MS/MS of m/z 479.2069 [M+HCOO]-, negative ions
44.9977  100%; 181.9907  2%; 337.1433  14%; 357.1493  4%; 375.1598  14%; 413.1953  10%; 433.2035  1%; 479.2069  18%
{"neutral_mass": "434.2105", "formula": "C24H31FO6", "precursor_ion": "C25H32FO8-", "class": "Lipids and lipid-like molecules > Steroids and steroid derivatives > Hydroxysteroids", "smiles": "CC1(C)OC2CC3C4CCC5=CC(=O)C=CC5(C)C4(F)C(O)CC3(C)C2(C(=O)CO)O1", "name": "Triamcinolone acetonide", "instrument": "Orbitrap ID-X", "collision_energy": "NCE 20"}
